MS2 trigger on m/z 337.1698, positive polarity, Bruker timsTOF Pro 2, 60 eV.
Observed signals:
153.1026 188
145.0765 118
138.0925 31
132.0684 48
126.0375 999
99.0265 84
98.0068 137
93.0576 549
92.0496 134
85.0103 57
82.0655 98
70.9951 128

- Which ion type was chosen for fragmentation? [M+H]+
- Based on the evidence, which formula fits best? C16H24N4O2S
- What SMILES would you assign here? CCc1ncc(CN(C)CCN2C(=O)NC3(CCCC3)C2=O)s1
